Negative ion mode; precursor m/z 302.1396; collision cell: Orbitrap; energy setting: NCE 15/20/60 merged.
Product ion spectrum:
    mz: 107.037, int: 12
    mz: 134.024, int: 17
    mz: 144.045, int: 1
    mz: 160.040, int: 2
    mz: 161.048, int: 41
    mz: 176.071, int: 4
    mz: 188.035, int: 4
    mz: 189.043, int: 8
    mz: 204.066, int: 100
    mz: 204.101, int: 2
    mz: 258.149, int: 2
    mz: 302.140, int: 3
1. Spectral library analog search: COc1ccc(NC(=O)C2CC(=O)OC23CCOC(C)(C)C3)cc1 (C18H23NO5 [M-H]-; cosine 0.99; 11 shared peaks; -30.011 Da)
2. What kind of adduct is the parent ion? [M-H]-
3. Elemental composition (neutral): C17H21NO4
4. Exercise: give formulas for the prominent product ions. 204.066 C11H10NO3-, 189.043 C10H7NO3-, 188.035 C10H6NO3-, 176.071 C10H10NO2-, 161.048 C9H7NO2-, 134.024 C7H4NO2-, 107.037 C6H5NO-
5. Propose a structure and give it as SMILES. COc1ccc(NC(=O)C2CC(=O)OC23CCCCC3)cc1
